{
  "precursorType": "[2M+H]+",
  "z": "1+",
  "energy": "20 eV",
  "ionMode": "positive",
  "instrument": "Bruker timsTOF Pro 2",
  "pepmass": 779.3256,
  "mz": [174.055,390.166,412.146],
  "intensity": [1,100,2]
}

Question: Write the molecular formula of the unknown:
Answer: C19H23N3O6
Question: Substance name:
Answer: 2-[N-({4-[2-(1-oxo-2,3-dihydro-1H-isoindol-2-yl)acetyl]morpholin-2-yl}methyl)acetamido]acetic acid
Question: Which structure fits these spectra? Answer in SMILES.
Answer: CC(=O)N(CC(=O)O)CC1CN(C(=O)CN2Cc3ccccc3C2=O)CCO1
